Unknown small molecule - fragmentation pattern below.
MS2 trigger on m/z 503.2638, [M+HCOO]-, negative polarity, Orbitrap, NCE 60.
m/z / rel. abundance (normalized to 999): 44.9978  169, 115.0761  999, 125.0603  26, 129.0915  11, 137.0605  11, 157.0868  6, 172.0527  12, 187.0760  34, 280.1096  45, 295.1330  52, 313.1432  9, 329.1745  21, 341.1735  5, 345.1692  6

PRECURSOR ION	C28H39O8-
FRAGMENTS	295.1330 C19H19O3-, 280.1096 C18H16O3-, 187.0760 C12H11O2-, 115.0761 C6H11O2-, 44.9978 CHO2-
FORMULA	C27H38O6
RDBE	9
CLASS	Pregnane steroids
GROUPS	ester; ketone; alcohol; steroid-type tetracycle
SMILES	C1CC2C3CCC4=CC(=O)C=CC4(C)C3C(O)CC2(C)C1(O)C(=O)COC(=O)CC(C)(C)C
NAME	prednisolone tebutate
